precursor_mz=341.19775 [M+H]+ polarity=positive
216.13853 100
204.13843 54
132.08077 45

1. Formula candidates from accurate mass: C19H24N4O2 (+1.6 ppm), C17H29N2O3P (-3.3 ppm), C16H28ClF3N2 (+3.4 ppm), C9H25FN10OS (-3.8 ppm), C18H29ClN2O2 (-3.8 ppm); 18 CHNOPSFCl formulas within 5 ppm
2. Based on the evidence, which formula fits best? C19H24N4O2
3. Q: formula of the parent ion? C19H25N4O2+
4. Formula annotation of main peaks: 216.13853 C14H18NO+; 204.13843 C13H18NO+; 132.08077 C9H10N+
5. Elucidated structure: CC(C)CC(=O)N1CCc2cc(CNC(=O)c3ccnn3C)ccc21
6. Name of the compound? 1-METHYL-N-{[1-(3-METHYLBUTANOYL)-2,3-DIHYDRO-1H-INDOL-5-YL]METHYL}-1H-PYRAZOLE-5-CARBOXAMIDE
7. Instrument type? Orbitrap ID-X
8. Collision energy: NCE 20%
